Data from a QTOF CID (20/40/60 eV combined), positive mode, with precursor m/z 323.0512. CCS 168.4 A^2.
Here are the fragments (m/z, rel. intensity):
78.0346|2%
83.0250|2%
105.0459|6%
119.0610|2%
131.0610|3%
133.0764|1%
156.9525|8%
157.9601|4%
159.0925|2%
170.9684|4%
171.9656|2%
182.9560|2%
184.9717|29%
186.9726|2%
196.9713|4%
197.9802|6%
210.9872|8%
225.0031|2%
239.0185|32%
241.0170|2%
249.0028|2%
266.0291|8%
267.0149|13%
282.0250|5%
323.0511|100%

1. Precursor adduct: [M+H]+
2. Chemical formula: C13H15BrN4O
3. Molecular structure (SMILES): Cc1noc(C2CCN(c3cc(Br)ccn3)CC2)n1
